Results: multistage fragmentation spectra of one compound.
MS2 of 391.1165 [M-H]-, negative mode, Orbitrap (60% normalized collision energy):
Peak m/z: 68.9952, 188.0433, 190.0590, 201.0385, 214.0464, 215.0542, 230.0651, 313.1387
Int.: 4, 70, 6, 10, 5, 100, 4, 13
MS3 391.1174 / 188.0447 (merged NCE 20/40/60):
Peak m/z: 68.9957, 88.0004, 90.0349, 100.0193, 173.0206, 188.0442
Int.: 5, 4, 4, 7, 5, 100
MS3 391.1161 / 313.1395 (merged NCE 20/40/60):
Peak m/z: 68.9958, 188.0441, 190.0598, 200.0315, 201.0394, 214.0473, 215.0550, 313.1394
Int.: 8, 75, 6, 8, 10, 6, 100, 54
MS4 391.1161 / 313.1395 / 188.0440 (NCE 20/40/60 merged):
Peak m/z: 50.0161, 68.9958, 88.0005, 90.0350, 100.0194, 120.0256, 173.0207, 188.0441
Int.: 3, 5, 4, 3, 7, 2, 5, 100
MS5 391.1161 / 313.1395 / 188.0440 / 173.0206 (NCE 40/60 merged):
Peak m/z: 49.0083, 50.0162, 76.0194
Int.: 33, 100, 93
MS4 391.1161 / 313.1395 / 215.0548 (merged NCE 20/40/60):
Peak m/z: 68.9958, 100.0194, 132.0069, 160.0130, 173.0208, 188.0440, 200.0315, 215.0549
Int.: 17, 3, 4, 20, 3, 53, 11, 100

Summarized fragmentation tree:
C14H18F3N6O2S-, minus CH2O2S gives C13H16F3N6-, minus C5H10N2 gives C8H6F3N4-
Question: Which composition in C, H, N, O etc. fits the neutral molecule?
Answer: C14H19F3N6O2S
Question: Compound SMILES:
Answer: N(CC1CCCN1S(C)(=O)=O)c1nn2c(C(F)(F)F)nnc2c(C)c1C
